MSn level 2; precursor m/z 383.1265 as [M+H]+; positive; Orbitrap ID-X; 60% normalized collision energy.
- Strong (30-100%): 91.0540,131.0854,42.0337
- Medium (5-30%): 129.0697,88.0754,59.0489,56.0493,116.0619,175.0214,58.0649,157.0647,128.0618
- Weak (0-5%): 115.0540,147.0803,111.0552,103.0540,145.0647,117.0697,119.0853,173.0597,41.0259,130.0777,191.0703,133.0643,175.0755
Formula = C17H22N2O6S
Groups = carboxylic acid, lactam, methoxy, sulfonamide, benzene ring
Smiles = COCCN1CN(S(=O)(=O)c2cc(C(=O)O)cc3c2CCCC3)CC1=O
